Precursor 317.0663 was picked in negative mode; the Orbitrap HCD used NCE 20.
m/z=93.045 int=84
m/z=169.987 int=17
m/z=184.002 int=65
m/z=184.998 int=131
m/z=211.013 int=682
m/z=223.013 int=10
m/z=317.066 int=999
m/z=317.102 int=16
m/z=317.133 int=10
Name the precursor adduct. [M-H]-. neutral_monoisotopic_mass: 318.0751. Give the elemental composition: C15H12F2N4S. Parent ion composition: C15H11F2N4S-. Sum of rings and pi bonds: 11. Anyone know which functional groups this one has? benzene ring; pyridine; thiazole; aryl fluoride. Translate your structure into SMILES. C1C(Nc2nc3c(F)cc(F)cc3s2)CN1c1ccccn1.
